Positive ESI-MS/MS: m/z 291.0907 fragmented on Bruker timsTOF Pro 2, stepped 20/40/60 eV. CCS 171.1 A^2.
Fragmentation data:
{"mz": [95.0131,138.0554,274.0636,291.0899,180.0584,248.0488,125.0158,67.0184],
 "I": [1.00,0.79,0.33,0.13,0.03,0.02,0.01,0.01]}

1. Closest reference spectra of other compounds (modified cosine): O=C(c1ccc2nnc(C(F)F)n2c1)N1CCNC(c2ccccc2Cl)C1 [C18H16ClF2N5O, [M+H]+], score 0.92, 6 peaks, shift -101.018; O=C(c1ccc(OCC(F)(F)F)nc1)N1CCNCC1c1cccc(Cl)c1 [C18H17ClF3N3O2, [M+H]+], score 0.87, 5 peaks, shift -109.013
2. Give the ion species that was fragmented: [M+H]+
3. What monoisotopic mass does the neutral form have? 290.0822
4. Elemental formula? C15H15ClN2O2
5. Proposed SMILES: O=C(c1ccoc1)N1CCNC(c2cccc(Cl)c2)C1
6. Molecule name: 3-(3-chlorophenyl)-1-(furan-3-carbonyl)piperazine
